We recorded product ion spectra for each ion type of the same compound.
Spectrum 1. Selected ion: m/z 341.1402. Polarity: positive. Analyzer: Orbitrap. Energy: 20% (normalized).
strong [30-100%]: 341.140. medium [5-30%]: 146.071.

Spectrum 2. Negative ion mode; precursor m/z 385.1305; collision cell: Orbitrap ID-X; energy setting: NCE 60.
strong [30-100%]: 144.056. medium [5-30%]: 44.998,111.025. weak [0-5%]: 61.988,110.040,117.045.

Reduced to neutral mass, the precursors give 340.1329 from 341.1402 as [M+H]+, 340.1323 from 385.1305 as [M+HCOO]-.
1. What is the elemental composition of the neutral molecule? C18H17FN4O2
2. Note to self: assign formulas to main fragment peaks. from the [M+HCOO]- precursor, 144.056 C8H6N3-
3. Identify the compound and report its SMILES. O=C(COc1ccc(F)cc1)NCCn1cc(-c2ccncc2)cn1
